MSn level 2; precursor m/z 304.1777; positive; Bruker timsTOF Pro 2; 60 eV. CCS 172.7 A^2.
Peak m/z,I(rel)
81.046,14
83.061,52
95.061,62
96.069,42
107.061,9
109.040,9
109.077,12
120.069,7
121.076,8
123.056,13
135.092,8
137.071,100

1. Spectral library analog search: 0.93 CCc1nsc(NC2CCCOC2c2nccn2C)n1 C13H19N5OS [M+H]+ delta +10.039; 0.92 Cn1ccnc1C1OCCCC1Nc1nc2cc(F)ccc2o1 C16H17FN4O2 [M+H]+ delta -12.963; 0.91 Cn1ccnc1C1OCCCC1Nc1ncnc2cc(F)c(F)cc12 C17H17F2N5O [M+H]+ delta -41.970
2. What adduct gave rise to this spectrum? [M+H]+
3. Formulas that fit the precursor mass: C12H22FN5O3 (-0.8 ppm), C13H26N3O3P (-2.5 ppm), C15H21N5O2 (+3.0 ppm); 15 CHNOPSFCl formulas within 10 ppm
4. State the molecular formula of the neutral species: C15H21N5O2
5. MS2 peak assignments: 137.071 C7H9N2O+; 123.056 C6H7N2O+; 109.077 C6H9N2+; 109.040 C5H5N2O+; 96.069 C5H8N2+; 95.061 C5H7N2+; 83.061 C4H7N2+; 81.046 C4H5N2+
6. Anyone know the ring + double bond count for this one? 8
7. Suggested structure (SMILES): CCOc1cc(NC2CCCOC2c2nccn2C)ncn1
8. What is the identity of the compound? 6-ethoxy-N-[(2S,3S)-2-(1-methyl-1H-imidazol-2-yl)oxan-3-yl]pyrimidin-4-amine
